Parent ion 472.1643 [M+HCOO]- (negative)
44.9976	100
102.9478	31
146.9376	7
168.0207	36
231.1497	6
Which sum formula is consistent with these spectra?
C23H26ClN3O3
Structural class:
Organoheterocyclic compounds > Benzoxazines
Structure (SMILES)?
CC(NC(=O)C1CCN(C(=O)N2CCOc3ccc(Cl)cc32)CC1)c1ccccc1
What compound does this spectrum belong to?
1-(6-CHLORO-3,4-DIHYDRO-2H-1,4-BENZOXAZINE-4-CARBONYL)-N-(1-PHENYLETHYL)PIPERIDINE-4-CARBOXAMIDE
Instrument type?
Orbitrap ID-X
Which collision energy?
NCE 60%
